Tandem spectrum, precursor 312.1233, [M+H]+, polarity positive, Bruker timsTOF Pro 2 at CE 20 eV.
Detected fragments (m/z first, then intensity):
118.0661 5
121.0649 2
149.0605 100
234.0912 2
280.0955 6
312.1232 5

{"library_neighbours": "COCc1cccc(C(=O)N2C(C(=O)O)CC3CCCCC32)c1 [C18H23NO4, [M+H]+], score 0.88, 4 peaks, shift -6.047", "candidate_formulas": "C18H17NO4 (+0.9 ppm), C8H18FN7O3S (-5.0 ppm), C19H18FNS (+5.2 ppm); 43 CHNOPSFCl formulas within 10 ppm", "formula": "C18H17NO4", "smiles": "COCc1cccc(C(=O)N2CC(C(=O)O)c3ccccc32)c1", "name": "1-[3-(methoxymethyl)benzoyl]-2,3-dihydro-1H-indole-3-carboxylic acid"}
